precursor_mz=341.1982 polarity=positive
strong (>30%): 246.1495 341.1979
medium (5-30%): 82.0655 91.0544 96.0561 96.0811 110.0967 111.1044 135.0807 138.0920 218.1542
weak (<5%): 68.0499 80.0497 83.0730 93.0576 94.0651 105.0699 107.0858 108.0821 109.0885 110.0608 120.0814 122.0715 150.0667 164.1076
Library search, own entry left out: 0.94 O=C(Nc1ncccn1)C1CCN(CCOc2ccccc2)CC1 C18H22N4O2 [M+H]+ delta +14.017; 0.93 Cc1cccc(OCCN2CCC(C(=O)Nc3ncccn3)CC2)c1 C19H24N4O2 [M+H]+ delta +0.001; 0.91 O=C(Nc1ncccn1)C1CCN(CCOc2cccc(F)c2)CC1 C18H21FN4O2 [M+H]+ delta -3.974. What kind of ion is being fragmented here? [M+H]+. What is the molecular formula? C19H24N4O2. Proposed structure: Cc1ccc(OCCN2CCC(C(=O)Nc3ncccn3)CC2)cc1. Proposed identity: 1-[2-(4-methylphenoxy)ethyl]-N-(pyrimidin-2-yl)piperidine-4-carboxamide. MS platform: Bruker timsTOF Pro 2. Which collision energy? 20/40/60 eV combined. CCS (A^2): 187.5.
